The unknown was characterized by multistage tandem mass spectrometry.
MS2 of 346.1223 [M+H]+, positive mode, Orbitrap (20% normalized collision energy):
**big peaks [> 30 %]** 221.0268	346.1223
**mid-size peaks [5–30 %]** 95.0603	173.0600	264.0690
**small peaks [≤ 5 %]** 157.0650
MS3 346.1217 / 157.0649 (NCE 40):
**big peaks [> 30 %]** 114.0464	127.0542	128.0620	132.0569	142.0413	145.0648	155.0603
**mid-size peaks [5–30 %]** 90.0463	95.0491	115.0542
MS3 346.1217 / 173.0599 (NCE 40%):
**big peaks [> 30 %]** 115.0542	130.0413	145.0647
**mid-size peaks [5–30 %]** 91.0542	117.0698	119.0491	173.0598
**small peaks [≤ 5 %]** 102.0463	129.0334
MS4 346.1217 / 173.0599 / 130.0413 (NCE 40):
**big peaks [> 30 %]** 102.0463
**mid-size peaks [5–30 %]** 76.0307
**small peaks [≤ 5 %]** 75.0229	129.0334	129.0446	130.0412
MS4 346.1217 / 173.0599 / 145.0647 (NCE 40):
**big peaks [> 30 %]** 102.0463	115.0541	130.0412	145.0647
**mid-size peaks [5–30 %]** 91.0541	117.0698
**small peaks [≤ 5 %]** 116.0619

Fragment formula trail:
C17H20N3O3S+, minus C6H11N3O2S gives C11H9O+
formula	C17H19N3O3S
smiles	n1cc(CN(C)S(=O)(=O)c2ccc(OC)c3ccccc23)cn1C
name	4-methoxy-N-methyl-N-[(1-methyl-1H-pyrazol-4-yl)methyl]-1-naphthalenesulfonamide
